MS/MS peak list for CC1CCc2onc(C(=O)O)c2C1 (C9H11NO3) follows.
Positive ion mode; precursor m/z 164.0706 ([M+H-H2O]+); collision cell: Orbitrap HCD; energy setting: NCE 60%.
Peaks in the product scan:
(41.0384,314) = C3H5+ / (42.0337,351) / (56.0492,1000) / (65.0383,666) / (67.0539,379) = C5H7+ / (79.0538,267) / (93.0569,555) = C6H7N+ / (95.0488,306) / (107.0726,293) = C7H9N+ / (108.0804,217) = C7H10N+
